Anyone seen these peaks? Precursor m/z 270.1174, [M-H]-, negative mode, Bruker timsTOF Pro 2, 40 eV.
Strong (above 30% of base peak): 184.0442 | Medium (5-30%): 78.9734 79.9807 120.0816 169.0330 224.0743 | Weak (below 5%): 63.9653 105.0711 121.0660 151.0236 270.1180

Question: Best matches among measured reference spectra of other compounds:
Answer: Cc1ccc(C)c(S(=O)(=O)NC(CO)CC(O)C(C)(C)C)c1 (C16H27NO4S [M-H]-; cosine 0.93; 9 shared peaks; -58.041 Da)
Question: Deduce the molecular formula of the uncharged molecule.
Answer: C13H21NO3S
Question: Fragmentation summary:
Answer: 224.0743 C11H14NO2S-; 184.0442 C8H10NO2S-; 169.0330 C8H9O2S-; 79.9807 H2NO2S-; 78.9734 HNO2S-
Question: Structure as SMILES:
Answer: CCC(CCO)NS(=O)(=O)c1cc(C)ccc1C
Question: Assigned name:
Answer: N-(1-hydroxypentan-3-yl)-2,5-dimethylbenzene-1-sulfonamide
